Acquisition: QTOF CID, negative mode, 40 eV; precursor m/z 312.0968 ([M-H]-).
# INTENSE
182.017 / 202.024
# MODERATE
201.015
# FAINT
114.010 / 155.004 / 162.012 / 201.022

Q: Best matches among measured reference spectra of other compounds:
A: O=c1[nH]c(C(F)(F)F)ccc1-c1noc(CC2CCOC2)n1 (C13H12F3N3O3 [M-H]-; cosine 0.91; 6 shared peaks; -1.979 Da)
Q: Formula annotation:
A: C14H14F3N3O2
Q: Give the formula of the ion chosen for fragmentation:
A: C14H13F3N3O2-
Q: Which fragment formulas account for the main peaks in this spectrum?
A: 202.024 C7H3F3N3O-, 182.017 C7H2F2N3O-
Q: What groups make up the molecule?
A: pyridine, trifluoromethyl
Q: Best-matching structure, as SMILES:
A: CC(c1nc(-c2ccc(C(F)(F)F)[nH]c2=O)no1)C1CCC1
